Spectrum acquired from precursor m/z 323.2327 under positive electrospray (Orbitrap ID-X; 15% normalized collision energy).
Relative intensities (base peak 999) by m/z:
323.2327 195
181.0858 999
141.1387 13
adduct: [M+H]+
formula: C18H30N2O3
smiles: O(C)c1cc(CN2CCN(C(C)CC)CC2)cc(OC)c1OC
